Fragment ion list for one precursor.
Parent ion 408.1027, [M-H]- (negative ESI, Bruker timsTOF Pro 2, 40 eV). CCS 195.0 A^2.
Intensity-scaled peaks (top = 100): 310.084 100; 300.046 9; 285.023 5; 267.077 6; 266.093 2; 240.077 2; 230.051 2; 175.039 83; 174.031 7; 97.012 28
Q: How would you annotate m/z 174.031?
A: C8H4N3O2-
Q: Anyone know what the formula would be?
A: C21H19N3O4S
Q: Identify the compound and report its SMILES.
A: CC1=C(C(=O)OCc2ccccc2)C(c2ccc(C)s2)c2c([nH]c(=O)[nH]c2=O)N1
